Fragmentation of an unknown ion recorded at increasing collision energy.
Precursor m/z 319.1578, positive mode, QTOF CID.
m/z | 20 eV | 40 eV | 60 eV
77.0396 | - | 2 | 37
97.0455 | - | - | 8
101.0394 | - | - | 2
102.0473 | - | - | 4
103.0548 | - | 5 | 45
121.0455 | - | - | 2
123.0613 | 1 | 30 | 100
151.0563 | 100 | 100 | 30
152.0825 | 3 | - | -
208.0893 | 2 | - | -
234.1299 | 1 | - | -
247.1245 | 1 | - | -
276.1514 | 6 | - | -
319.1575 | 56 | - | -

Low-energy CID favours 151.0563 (C9H8FO+), whereas high-energy CID favours 123.0613 (C8H8F+).
- Adduct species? [M+H]+
- Annotate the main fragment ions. 151.0563 C9H8FO+, 123.0613 C8H8F+
- Which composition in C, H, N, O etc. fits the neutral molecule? C16H19FN4O2
- Putative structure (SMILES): Cc1cc(C(=O)N2CCCC(c3nnc(N)o3)C2)cc(C)c1F
